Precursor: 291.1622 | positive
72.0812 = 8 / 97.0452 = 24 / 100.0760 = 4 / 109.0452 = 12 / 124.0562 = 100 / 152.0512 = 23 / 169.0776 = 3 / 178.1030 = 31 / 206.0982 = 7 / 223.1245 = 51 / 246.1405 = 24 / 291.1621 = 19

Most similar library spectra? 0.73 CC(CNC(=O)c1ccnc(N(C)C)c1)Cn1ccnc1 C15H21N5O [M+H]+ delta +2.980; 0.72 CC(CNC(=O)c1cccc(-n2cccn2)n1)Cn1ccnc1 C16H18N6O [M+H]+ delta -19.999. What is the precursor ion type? [M+H]+. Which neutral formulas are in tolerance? C7H21ClF2N8 (+1.2 ppm), C15H19FN4O (+2.2 ppm), C14H24ClFN2O (-4.1 ppm); 17 CHNOPSFCl formulas within 10 ppm. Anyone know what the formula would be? C15H19FN4O. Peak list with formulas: 223.1245 C12H16FN2O+, 178.1030 C11H13FN+, 124.0562 C7H7FN+. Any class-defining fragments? 109.0452 = fluorobenzyl. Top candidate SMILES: c1ccnn1C(C)C(C)NC(C(N)=O)c1ccc(F)cc1. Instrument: Bruker timsTOF Pro 2. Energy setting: 20/40/60 eV combined. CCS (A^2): 163.8.
